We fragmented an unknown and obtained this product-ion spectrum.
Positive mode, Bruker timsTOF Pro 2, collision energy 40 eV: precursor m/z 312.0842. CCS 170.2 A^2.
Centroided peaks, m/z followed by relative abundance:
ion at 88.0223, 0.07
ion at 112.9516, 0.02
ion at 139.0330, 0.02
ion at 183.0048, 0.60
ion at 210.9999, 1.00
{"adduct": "[M+H]+", "precursor_ion": "C13H18N3O2S2+", "formula": "C13H17N3O2S2", "rdbe": "7", "smiles": "CN(C)c1nc2sc(C(=O)NC3CCCOC3)cc2s1"}
